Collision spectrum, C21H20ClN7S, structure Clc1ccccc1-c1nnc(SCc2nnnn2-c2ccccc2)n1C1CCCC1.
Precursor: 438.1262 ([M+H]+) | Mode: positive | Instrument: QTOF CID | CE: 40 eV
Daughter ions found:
**high, over 30%** 131.061
**mid, 5 to 30%** 77.039 [C6H5+] 104.050 138.011 165.022 212.005 [C8H7ClN3S+] 224.005 [C9H7ClN3S+]
